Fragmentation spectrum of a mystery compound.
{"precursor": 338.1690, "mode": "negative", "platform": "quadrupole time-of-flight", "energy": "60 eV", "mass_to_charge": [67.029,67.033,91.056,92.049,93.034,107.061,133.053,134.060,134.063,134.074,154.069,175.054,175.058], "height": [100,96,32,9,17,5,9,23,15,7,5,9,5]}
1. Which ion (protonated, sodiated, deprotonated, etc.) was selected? [M-H]-
2. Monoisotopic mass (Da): 339.1758
3. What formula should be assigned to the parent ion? C17H22F2N3O2-
4. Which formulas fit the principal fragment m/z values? 134.060 C8H8NO-; 133.053 C8H7NO-; 93.034 C6H5O-; 92.049 C6H6N-; 67.029 C3H3N2-
5. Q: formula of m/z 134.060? C8H8NO-
6. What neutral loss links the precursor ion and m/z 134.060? C9H14F2N2O
7. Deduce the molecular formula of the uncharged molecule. C17H23F2N3O2
8. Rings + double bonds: 7
9. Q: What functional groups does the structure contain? amide; alcohol; imidazole
10. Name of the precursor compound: rac-6,6-difluoro-N-[(1R,2R)-2-hydroxy-4-[(1H-imidazol-1-yl)methyl]cyclopentyl]spiro[3.3]heptane-2-carboxamide
11. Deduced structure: O=C(NC1CC(Cn2ccnc2)CC1O)C1CC2(C1)CC(F)(F)C2
